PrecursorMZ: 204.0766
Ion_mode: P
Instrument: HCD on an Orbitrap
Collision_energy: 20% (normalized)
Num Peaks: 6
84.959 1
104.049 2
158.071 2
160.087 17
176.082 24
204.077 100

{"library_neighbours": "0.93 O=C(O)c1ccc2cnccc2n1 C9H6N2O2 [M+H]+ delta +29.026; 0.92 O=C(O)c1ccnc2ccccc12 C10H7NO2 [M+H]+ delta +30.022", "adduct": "[M+H]+", "candidate_formulas": "C10H9N3O2 (-0.8 ppm), C7H13ClF3N (+2.3 ppm), C5H10ClN7 (+3.5 ppm)", "formula": "C10H9N3O2", "precursor_ion": "C10H10N3O2+", "neutral_losses": "CO (carbon monoxide) to 176.082, CO2 (carbon dioxide) to 160.087", "smiles": "n1cn(C)nc1-c1ccc(C(=O)O)cc1"}
